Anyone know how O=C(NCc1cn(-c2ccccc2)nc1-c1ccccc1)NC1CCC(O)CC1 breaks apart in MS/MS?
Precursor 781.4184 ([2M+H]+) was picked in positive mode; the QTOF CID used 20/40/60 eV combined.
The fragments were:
S (30-100%)	391.213 [C23H27N4O2+]
W (0-5%)	233.106 [C16H13N2+],276.115 [C17H14N3O+]
